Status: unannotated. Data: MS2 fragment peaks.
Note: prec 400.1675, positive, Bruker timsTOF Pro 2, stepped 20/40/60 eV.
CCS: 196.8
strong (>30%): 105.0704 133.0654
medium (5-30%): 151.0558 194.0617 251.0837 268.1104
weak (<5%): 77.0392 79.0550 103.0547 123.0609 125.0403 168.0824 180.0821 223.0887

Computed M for [M+H]+: 400.1675 - 1.0073 = 399.1602
116 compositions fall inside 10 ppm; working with C21H22FN3O4 (+2.0 ppm; RDBE 12).
Explaining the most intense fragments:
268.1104 C12H15FN3O3+, loss of C9H8O
251.0837 C12H12FN2O3+, loss of C9H11NO
223.0887 C11H12FN2O2+, loss of C10H11NO2
194.0617 C10H9FNO2+, loss of C11H14N2O2
151.0558 C9H8FO+, loss of C12H15N3O3
105.0704 C8H9+, loss of C13H14FN3O4
103.0547 C8H7+, loss of C13H16FN3O4
Rough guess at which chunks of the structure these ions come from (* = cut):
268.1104 *NC(=O)CNC(=O)N1CCOc2cc(F)ccc2C1
251.0837 *C(=O)CNC(=O)N1CCOc2cc(F)ccc2C1
223.0887 *CNC(=O)N1CCOc2cc(F)ccc2C1
194.0617 *C(=O)N1CCOc2cc(F)ccc2C1
Taken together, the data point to O=C(CNC(=O)N1CCOc2cc(F)ccc2C1)NC1CCOc2ccccc21 (C21H22FN3O4).
